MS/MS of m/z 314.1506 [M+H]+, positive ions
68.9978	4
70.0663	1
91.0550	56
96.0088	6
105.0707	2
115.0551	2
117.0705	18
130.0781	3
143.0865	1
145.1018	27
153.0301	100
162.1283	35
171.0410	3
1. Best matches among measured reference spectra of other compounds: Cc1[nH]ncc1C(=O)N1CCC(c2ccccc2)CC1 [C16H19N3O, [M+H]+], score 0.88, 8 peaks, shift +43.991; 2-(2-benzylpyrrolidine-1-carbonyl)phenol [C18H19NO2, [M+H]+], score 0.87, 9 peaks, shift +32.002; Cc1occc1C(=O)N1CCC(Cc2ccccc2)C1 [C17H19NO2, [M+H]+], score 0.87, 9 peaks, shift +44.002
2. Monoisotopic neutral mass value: 313.1426
3. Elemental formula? C17H19N3O3
4. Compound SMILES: Cn1c(=O)[nH]cc(C(=O)N2CCCC2Cc2ccccc2)c1=O
5. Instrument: Bruker timsTOF Pro 2
6. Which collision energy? 40 eV
7. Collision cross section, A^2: 166.8
